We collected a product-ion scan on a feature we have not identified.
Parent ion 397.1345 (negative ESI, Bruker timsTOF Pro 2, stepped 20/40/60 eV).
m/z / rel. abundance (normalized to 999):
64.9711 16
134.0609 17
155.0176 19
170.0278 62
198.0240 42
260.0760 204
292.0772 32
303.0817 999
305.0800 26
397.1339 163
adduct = [M-H]-
neutral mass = 398.1413
precursor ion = C20H21N4O3S-
fragments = 303.0817 C15H15N2O3S-, 260.0760 C14H14NO2S-, 170.0278 C7H8NO2S-
formula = C20H22N4O3S
rdbe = 12
groups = amide; sulfonamide; benzene ring; imidazole
smiles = Cc1ccc(S(=O)(=O)NCc2ccccc2)cc1C(=O)NC(C)c1ncc[nH]1
